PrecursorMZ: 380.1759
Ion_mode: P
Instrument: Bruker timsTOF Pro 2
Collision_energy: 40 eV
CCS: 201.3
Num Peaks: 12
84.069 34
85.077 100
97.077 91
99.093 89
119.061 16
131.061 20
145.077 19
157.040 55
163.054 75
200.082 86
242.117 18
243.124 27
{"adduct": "[M+H]+", "candidate_formulas": "C9H27ClFN9O2S (+1.4 ppm), C17H25N5O3S (+2.1 ppm), C22H22FN3O2 (-2.6 ppm); 76 CHNOPSFCl formulas within 10 ppm", "formula": "C17H25N5O3S", "smiles": "CCN(CC)S(=O)(=O)N1CCN(CC(=O)Nc2ccc(C#N)cc2)CC1", "name": "N-(4-cyanophenyl)-2-[4-(diethylsulfamoyl)piperazin-1-yl]acetamide"}
